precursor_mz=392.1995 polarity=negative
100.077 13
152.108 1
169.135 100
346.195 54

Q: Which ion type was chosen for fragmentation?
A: [M+HCOO]-
Q: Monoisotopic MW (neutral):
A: 347.2009
Q: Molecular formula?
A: C19H26FN3O2
Q: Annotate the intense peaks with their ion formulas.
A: 346.195 C19H25FN3O2-, 169.135 C9H17N2O-, 100.077 C5H10NO-
Q: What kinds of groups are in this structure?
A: amide; urea; benzene ring; piperidine; aryl fluoride
Q: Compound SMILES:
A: CCCNC(=O)C1CCCN(C(=O)NC2CCc3cc(F)ccc32)C1
Q: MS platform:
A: Bruker timsTOF Pro 2
Q: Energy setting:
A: stepped 20/40/60 eV
Q: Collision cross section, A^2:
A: 194.8
